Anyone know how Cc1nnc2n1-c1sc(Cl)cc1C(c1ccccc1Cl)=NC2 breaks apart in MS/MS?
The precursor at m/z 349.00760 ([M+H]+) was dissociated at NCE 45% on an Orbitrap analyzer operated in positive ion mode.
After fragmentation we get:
**abundant [>30%]** 314.03885 [C15H11ClN4S+]
**less abundant [5-30%]** 143.96643 [C5H3ClNS+], 212.00418 [C8H7ClN3S+], 243.99794, 259.02139, 279.07004 [C15H11N4S+], 285.02496, 313.03079 [C15H10ClN4S+], 316.02762, 349.00729 [C15H11Cl2N4S+]
**low abundance [<5%]** 170.97743, 176.02733 [C8H6N3S+], 235.09752, 245.00423, 269.05884, 272.00464, 278.06216 [C15H10N4S+], 279.97513, 294.98618, 320.99027
